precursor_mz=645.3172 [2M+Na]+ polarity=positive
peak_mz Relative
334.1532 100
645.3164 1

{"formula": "C18H21N3O2", "rdbe": "10", "instrument": "Bruker timsTOF Pro 2", "collision_energy": "20/40/60 eV combined", "ccs": "251.2"}
